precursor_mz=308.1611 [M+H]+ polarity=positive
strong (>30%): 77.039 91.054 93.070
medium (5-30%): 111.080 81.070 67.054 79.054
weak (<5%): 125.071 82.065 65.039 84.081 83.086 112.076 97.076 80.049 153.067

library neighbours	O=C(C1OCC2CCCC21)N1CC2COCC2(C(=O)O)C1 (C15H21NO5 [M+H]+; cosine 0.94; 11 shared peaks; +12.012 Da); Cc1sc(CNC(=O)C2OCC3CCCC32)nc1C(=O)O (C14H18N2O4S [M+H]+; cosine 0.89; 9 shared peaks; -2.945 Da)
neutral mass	307.1532
formula	C15H21N3O4
diagnostic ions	84.081 = tetrahydropyridinium (piperidine type)
smiles	O=C(C1OCC2CCCC21)N1CCC(c2n[nH]c(=O)o2)CC1
instrument	Bruker timsTOF Pro 2
collision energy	60 eV
ccs	173.1
